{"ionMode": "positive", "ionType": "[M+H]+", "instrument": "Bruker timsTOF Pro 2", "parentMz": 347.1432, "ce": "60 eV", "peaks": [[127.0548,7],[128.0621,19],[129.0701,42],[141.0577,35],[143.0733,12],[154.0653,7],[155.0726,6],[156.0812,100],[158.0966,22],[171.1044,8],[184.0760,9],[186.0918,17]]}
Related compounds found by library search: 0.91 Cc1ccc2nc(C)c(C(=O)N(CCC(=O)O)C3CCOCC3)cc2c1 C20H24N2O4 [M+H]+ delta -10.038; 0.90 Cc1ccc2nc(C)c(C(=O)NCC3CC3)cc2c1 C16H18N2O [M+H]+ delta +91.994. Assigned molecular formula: C18H22N2O3S. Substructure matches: amide, sulfone, benzene ring, pyridine. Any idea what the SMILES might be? Cc1ccc2cc(C(=O)N3CCS(=O)(=O)C(C)C3C)c(C)nc2c1.
